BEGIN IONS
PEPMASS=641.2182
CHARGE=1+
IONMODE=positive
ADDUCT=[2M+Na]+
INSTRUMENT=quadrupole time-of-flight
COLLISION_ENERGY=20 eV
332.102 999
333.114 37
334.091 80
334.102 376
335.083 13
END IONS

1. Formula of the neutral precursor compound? C16H20ClNO3
